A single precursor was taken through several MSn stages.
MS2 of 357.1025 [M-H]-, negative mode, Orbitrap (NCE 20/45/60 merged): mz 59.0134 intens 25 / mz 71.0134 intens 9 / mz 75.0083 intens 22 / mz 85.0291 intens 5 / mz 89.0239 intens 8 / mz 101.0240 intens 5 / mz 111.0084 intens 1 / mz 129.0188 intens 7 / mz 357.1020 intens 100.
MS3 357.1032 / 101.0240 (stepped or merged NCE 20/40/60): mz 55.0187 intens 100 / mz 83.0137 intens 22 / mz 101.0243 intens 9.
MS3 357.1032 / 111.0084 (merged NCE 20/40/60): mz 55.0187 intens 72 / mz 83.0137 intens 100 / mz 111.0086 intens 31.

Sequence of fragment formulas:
C12H21O12-, minus C8H16O9 gives C4H5O3-
C12H21O12-, minus C7H18O9 gives C5H3O3-
1. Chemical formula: C12H22O12
2. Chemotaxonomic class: Fatty Acyls / Fatty acyl glycosides
3. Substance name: Lactobionic acid
4. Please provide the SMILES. OCC1OC(OC(C(O)CO)C(O)C(O)C(=O)O)C(O)C(O)C1O
